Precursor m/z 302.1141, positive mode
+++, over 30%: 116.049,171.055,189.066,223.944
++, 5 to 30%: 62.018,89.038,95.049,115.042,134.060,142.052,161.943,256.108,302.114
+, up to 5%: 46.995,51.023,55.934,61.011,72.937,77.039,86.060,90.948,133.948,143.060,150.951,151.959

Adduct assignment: [M+H]+
Neutral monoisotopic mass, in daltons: 301.1063
Candidate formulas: C15H15N3O4 (+1.9 ppm), C13H20NO5P (-3.6 ppm), C10H16ClN7O2 (+4.7 ppm); 19 CHNOPSFCl formulas within 5 ppm
Molecular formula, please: C15H15N3O4
Which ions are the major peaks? 256.108 C14H14N3O2+; 171.055 C10H7N2O+; 142.052 C9H6N2+; 77.039 C6H5+; 51.023 C4H3+
Characteristic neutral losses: CH2O2 (formic acid (or H2O + CO)) to 256.108
Notable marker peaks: 77.039 = phenyl
Structural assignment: C(=O)(O)C1(NC(=O)c2ccn(-c3ccccc3)n2)CCOC1
Instrument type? Orbitrap ID-X, MSn scans merged into one pseudo-MS2
Collision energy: stepped or merged NCE 20/30/40/60
